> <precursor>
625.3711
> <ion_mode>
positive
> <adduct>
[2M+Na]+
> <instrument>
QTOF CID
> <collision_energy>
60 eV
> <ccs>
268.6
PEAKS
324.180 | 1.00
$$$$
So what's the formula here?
C16H23N5O
Any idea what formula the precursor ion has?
C32H46N10NaO2+
Which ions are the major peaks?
324.180 C16H23N5NaO+
